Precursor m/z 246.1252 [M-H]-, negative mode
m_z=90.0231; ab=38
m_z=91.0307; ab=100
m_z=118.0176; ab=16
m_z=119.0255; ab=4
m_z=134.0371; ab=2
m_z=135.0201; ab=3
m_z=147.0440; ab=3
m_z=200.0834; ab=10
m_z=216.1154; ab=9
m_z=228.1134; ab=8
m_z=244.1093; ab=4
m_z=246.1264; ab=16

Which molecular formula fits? C13H17N3O2. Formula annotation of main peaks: 216.1154 C12H14N3O-, 200.0834 C11H10N3O-, 118.0176 C6H2N2O-, 91.0307 C5H3N2-, 90.0231 C5H2N2-. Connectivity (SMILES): N#Cc1c[nH]c(C(=O)N2CCCCC2CCO)c1. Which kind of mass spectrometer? Bruker timsTOF Pro 2. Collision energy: 40 eV. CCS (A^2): 157.0.
